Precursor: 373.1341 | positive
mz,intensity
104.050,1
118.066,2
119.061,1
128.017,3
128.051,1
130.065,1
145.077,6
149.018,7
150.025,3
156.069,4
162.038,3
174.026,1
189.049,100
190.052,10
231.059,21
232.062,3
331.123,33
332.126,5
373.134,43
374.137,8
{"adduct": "[M+H]+", "candidate_formulas": "C16H22F5O2P (-2.5 ppm), C18H20N4O3S (+3.3 ppm), C13H23F6O3P (-5.6 ppm), C11H25N4O6PS (+9.6 ppm), C15H22Cl2N6O (+9.7 ppm); 112 CHNOPSFCl formulas within 10 ppm", "formula": "C18H20N4O3S", "rdbe": "11", "groups": "amide, benzene ring, thiazole", "smiles": "CC(=O)N(c1ccccc1)c1nc(Cn2c(C(C)(C)C)noc2=O)cs1", "instrument": "Bruker timsTOF Pro 2", "collision_energy": "stepped 20/40/60 eV", "ccs": "184.1"}
